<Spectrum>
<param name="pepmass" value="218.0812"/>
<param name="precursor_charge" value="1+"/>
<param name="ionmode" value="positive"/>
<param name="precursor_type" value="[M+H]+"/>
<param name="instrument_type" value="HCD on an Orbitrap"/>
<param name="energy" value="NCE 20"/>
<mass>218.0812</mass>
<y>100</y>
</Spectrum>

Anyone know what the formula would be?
C12H11NO3
